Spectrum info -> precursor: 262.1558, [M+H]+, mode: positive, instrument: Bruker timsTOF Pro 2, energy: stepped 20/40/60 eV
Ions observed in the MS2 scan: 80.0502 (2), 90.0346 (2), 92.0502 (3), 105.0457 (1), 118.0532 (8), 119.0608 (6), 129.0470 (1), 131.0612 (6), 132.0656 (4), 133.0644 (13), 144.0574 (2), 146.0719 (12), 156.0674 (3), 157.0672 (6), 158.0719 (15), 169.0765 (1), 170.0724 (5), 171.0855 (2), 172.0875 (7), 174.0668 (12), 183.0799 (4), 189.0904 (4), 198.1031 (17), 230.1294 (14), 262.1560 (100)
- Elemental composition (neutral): C14H19N3O2
- Structure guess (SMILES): COCC1CC(OC)CN1c1nc2ccccc2[nH]1
